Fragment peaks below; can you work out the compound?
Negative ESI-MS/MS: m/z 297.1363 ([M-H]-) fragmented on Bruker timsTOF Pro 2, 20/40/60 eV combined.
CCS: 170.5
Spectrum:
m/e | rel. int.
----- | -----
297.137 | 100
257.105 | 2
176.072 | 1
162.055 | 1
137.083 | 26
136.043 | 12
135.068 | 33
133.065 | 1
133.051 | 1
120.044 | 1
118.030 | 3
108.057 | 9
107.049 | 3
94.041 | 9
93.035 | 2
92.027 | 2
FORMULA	C16H18N4O2
SMILES	C=CCOc1ccccc1C(=O)N1CCC(c2nnc[nH]2)C1
